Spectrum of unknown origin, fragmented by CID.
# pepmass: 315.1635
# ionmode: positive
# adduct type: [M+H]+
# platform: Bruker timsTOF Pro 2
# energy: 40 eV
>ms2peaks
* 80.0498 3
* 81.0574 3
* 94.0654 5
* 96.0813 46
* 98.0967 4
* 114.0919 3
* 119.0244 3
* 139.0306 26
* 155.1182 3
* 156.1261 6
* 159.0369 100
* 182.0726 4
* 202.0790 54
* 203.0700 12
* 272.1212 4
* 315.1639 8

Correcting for [M+H]+, the parent compound comes out at 315.1635 - 1.0073 = 314.1562 Da.
There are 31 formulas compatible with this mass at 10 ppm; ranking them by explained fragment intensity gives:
C14H20F2N4O2 +2.5 ppm, 96%
C16H24ClFN2O +0.3 ppm, 93%
C9H23FN6O3S +8.2 ppm, 79%
Best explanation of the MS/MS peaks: C14H20F2N4O2 (+2.5 ppm, RDBE 6).
Observed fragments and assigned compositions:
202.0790 C8H10F2N3O+, loss of C6H11NO
159.0369 C6H5F2N2O+, loss of C8H16N2O
156.1261 C8H16N2O+, loss of C6H5F2N2O
139.0306 C6H4FN2O+, loss of C8H17FN2O
96.0813 C6H10N+, loss of C8H11F2N3O2
Substructure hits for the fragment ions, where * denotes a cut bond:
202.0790 *CCN(*)C(=O)c1ccnn1CC(F)F
159.0369 *C(=O)c1ccnn1CC(F)F
156.1261 *N1CCOC2CCN(C)CC21
96.0813 *C1CCN(C)CC1*
Here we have 1-(2,2-difluoroethyl)-5-{6-methyl-octahydro-2H-pyrido[4,3-b][1,4]oxazine-4-carbonyl}-1H-pyrazole, C14H20F2N4O2, whose SMILES is CN1CCC2OCCN(C(=O)c3ccnn3CC(F)F)C2C1.
